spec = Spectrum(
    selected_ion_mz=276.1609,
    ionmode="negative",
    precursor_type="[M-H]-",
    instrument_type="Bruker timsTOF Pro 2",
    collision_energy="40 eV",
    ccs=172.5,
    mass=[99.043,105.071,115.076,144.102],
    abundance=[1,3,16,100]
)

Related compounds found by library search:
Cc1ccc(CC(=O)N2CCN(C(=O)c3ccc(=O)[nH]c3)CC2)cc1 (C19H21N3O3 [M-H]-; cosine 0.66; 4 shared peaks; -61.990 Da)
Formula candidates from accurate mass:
C9H23N7OS (-1.1 ppm), C16H23NO3 (+1.4 ppm), C14H25F2NS (+2.2 ppm), C9H20FN7O2 (+6.9 ppm), C14H20FN5 (-7.6 ppm); 8 CHNOPSFCl formulas within 10 ppm
Best-fit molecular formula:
C16H23NO3
SMILES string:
CCC(CC)(CNC(=O)Cc1ccc(C)cc1)C(=O)O
